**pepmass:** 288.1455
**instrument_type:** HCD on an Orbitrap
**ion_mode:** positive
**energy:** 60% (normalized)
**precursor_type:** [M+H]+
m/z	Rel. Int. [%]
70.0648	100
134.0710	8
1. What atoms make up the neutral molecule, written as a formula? C14H17N5O2
2. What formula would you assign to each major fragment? 134.0710 C7H8N3+; 70.0648 C4H8N+
3. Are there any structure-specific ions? 70.0648 = pyrrolinium (proline/pyrrolidine immonium)
4. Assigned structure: O=C(CNC(=O)C1CCCN1)Nc1ccc2cn[nH]c2c1
